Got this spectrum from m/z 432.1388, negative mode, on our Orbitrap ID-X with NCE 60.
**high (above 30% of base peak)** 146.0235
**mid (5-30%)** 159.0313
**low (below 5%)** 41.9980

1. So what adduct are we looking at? [M-H]-
2. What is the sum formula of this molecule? C24H23N3O3S
3. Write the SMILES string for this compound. Cc1ccc(-c2nc(NC(=O)C(C(C)C)N3C(=O)c4ccccc4C3=O)sc2C)cc1
